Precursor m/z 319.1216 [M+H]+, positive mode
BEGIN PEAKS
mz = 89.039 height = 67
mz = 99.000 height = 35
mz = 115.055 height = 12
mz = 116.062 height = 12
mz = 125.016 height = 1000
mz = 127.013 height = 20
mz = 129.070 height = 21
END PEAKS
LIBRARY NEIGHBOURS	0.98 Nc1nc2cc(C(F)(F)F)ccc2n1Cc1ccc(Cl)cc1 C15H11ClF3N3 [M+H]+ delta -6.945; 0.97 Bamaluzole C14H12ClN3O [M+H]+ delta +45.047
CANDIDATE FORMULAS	C9H21Cl2FN6O (+1.7 ppm), C17H19ClN2O2 (+2.6 ppm), C10H21F3N4S2 (-5.2 ppm), C11H20F2O8 (+5.3 ppm), C11H24Cl2N2O4 (+9.5 ppm); 58 CHNOPSFCl formulas within 10 ppm
FORMULA	C17H19ClN2O2
SMILES	Cc1noc(C)c1NC(=O)C1(c2cccc(Cl)c2)CCCC1
INSTRUMENT	Bruker timsTOF Pro 2
COLLISION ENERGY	60 eV
CCS	177.2
